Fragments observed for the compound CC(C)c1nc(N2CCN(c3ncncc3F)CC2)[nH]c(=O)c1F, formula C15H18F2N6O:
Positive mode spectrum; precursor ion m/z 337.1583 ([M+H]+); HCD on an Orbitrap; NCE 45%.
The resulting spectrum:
# tall (> 30 %)
140.0614 [C6H7FN3+], 198.1033 [C9H13FN3O+]
# medium (5–30 %)
224.1191 [C11H15FN3O+], 337.1580 [C15H19F2N6O+]
# short (≤ 5 %)
113.0504 [C5H6FN2+], 114.0458 [C4H5FN3+], 166.0770 [C8H9FN3+], 183.0799, 225.1144 [C10H14FN4O+]
